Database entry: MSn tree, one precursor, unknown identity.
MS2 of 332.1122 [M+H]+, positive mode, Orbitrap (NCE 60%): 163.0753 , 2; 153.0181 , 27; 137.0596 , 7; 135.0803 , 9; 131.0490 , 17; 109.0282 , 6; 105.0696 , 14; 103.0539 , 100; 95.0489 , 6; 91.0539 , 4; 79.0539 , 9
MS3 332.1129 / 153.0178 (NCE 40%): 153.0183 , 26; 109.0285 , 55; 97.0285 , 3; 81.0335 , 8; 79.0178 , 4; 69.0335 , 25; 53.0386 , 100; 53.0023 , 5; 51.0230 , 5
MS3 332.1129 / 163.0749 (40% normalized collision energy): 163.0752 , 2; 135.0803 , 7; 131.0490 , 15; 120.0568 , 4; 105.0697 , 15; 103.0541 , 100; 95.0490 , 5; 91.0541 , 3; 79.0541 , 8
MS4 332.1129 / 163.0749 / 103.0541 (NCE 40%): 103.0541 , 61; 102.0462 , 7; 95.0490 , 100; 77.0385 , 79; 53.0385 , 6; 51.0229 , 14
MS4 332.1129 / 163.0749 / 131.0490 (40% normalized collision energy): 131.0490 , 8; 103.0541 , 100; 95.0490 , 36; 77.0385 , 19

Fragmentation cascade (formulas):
C17H18NO6+, minus C10H13NO2 gives C7H5O4+
C17H18NO6+, minus C7H7NO4 gives C10H11O2+, minus C2H4O2 gives C8H7+
C17H18NO6+, minus C7H7NO4 gives C10H11O2+, minus CH4O gives C9H7O+
formula	C17H17NO6
smiles	COc1cccc2c1OCC(NC(=O)c1cc(C)c(C(=O)O)o1)C2
